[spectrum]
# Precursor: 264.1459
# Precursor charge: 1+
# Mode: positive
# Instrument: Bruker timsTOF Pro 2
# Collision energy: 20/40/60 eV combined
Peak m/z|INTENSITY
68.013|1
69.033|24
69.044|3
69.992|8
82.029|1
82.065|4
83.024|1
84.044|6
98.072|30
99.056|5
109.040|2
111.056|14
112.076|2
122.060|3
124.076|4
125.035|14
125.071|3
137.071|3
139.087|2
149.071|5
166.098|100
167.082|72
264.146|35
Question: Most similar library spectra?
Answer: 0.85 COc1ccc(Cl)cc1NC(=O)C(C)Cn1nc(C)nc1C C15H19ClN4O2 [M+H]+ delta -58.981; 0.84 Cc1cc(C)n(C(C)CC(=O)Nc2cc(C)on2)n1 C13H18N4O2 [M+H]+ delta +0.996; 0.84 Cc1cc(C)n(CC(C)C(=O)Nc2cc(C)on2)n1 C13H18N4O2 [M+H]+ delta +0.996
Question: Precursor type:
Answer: [M+H]+
Question: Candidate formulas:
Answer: C12H17N5O2 (+1.5 ppm), C7H18ClN9 (+4.8 ppm), C11H22ClN3O2 (-5.4 ppm), C7H17F4N5O (+6.5 ppm); 8 CHNOPSFCl formulas within 10 ppm
Question: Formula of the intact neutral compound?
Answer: C12H17N5O2
Question: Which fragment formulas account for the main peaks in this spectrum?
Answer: 167.082 C8H11N2O2+, 166.098 C8H12N3O+, 125.035 C5H5N2O2+, 111.056 C5H7N2O+, 99.056 C4H7N2O+, 98.072 C4H8N3+, 84.044 C4H6NO+, 69.033 C4H5O+
Question: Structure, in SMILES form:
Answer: Cc1nc(C)n(CC(C)C(=O)Nc2cc(C)on2)n1
